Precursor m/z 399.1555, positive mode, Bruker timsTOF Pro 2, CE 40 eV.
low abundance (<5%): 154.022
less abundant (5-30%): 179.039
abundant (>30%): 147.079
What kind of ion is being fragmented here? [M+NH4]+. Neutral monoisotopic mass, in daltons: 381.1210. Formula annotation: C19H21F2NO3S. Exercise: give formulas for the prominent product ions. 147.079 C10H11O+. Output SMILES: CCN(Cc1c(F)cccc1F)S(=O)(=O)CCc1ccc2c(c1)CCO2.
